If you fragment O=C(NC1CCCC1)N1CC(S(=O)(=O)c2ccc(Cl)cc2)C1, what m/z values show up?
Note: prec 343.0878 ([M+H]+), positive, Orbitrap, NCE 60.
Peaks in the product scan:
158.967 999
56.049 587
130.971 132
139.006 92
69.070 90
125.015 35
129.010 27
174.962 23
